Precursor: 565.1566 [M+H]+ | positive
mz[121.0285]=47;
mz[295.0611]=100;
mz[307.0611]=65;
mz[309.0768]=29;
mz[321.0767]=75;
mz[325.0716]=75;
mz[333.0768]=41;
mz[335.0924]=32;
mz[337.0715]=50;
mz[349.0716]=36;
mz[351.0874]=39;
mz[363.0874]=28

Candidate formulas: C20H38ClN2O8PS2 (-0.4 ppm), C16H34ClF4N6O3PS2 (-0.5 ppm), C18H32ClF2N6O6PS (-0.9 ppm), C26H28O14 (+2.5 ppm), C28H32Cl2FN2O3P (-3.3 ppm); 378 CHNOPSFCl formulas within 5 ppm. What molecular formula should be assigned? C26H28O14. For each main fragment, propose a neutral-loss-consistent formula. 337.0715 C19H13O6+; 325.0716 C18H13O6+; 321.0767 C19H13O5+; 307.0611 C18H11O5+; 295.0611 C17H11O5+. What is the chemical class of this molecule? Phenylpropanoids and polyketides > Flavonoids > Flavonoid glycosides. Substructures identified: phenol; alcohol; benzene ring. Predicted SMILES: O=c1cc(-c2ccc(O)cc2)oc2c(C3OC(CO)C(O)C(O)C3O)c(O)c(C3OCC(O)C(O)C3O)c(O)c12. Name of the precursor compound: Corymboside. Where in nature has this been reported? Passiflora incarnata, Vicia faba, Vitex polygama, Trigonella foenum-graecum, among others. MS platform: Orbitrap ID-X. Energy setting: NCE 60%.
